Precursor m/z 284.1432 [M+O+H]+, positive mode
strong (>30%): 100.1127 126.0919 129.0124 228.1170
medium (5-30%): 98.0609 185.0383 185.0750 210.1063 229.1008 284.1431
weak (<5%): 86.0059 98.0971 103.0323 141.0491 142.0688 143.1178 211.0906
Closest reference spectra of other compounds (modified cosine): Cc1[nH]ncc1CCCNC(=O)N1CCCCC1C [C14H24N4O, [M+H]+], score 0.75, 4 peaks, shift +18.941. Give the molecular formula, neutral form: C13H21N3OS. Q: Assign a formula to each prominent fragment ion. 228.1170 C10H18N3OS+; 126.0919 C7H12NO+; 100.1127 C6H14N+. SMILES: C=C(C)CN(CC)C(=O)Nc1sc(CC)nc1C. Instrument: Bruker timsTOF Pro 2. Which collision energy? 20 eV. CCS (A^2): 164.3.
